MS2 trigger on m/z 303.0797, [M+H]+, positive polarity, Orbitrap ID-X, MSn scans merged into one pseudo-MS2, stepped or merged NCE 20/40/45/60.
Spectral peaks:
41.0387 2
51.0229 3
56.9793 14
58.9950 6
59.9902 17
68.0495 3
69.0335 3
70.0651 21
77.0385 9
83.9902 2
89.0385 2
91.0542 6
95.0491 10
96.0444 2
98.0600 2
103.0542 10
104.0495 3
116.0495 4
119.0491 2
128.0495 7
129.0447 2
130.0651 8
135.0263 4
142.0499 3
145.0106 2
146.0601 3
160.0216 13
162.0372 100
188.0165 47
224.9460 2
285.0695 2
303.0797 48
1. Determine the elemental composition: C15H14N2O3S
2. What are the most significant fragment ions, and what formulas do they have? 188.0165 C10H6NOS+, 162.0372 C9H8NS+, 160.0216 C9H6NS+, 77.0385 C6H5+, 70.0651 C4H8N+, 69.0335 C4H5O+
3. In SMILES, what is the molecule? O=C(O)C1CCN(C(=O)c2cc(-c3ccccc3)ns2)C1
4. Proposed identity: 1-(3-phenyl-1,2-thiazole-5-carbonyl)pyrrolidine-3-carboxylic acid
